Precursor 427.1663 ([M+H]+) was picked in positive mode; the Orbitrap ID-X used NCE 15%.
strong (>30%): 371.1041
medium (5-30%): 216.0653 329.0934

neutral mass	426.1591
formula	C23H23FN2O5
precursor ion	C23H24FN2O5+
fragments	371.1041 C19H16FN2O5+, 329.0934 C17H14FN2O4+, 216.0653 C12H10NO3+
name	CBP/p300-IN-1
smiles	COc1ccc2c(c1)c(C(=O)Nc1cc(C(=O)OC(C)(C)C)ccc1F)cn2C(C)=O
